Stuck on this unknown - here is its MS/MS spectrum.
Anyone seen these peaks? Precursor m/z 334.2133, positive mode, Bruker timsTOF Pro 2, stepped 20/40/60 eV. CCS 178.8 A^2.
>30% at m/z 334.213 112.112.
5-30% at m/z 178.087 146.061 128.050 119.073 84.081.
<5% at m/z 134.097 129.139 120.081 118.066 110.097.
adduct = [M+H]+
neutral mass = 333.2052
precursor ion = C18H28N3O3+
fragments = 178.087 C10H12NO2+; 146.061 C9H8NO+; 128.050 C9H6N+; 120.081 C8H10N+; 119.073 C8H9N+; 118.066 C8H8N+; 112.112 C7H14N+; 84.081 C5H10N+
diagnostic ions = 120.081 = phenylalanine immonium, 84.081 = tetrahydropyridinium (piperidine type)
formula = C18H27N3O3
rdbe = 7
groups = amide, methoxy, tertiary amine, carbamate, benzene ring, piperidine
smiles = CCN1CCC(NC(=O)C(Cc2ccccc2)NC(=O)OC)CC1
